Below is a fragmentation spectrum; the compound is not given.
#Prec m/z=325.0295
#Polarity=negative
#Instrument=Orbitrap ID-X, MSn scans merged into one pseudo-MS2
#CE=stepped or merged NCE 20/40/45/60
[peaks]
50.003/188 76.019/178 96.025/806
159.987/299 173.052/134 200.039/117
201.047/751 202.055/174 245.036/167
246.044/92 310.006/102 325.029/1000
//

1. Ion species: [M-H]-
2. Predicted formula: C13H11FN2O5S
3. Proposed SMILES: COc1ccc(C(=O)O)cc1NS(=O)(=O)c1cncc(F)c1
